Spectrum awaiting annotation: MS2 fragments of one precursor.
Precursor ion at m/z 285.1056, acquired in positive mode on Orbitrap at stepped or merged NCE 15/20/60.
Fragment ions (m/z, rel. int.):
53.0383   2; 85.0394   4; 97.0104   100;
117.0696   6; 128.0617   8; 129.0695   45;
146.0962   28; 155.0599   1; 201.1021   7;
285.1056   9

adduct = [M+H-H2O]+
formula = C16H18N2O2S
smiles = O=C(NCc1cccs1)NCC1(O)CCc2ccccc21
